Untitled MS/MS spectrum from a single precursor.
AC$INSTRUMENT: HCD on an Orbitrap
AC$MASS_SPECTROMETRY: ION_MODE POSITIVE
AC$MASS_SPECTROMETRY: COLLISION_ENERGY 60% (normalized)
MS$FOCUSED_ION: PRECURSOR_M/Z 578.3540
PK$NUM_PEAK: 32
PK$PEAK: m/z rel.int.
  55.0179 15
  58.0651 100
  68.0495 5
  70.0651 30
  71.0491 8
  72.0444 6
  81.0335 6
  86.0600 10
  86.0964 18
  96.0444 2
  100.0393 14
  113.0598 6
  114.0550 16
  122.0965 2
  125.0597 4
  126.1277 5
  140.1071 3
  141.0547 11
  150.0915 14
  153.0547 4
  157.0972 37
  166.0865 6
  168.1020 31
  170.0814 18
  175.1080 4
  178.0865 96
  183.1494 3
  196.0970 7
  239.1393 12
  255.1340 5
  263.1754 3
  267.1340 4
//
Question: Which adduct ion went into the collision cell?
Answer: [M+H]+
Question: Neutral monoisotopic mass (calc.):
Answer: 577.3475
Question: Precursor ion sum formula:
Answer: C29H48N5O7+
Question: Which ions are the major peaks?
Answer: 86.0964 C5H12N+, 70.0651 C4H8N+
Question: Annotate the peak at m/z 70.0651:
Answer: C4H8N+
Question: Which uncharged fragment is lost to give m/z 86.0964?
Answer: C24H36N4O7
Question: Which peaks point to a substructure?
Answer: 86.0964 = leucine/isoleucine immonium, 70.0651 = pyrrolinium (proline/pyrrolidine immonium)
Question: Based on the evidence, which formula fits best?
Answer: C29H47N5O7
Question: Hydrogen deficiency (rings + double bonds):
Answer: 9
Question: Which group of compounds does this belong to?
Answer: Peptidomimetics / Depsipeptides
Question: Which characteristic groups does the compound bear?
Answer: lactone, lactam, pyrrolidine
Question: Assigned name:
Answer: Destruxin A
Question: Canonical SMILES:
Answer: C=CCC1OC(=O)CCNC(=O)C(C)N(C)C(=O)C(C(C)C)N(C)C(=O)C(C(C)CC)NC(=O)C2CCCN2C1=O
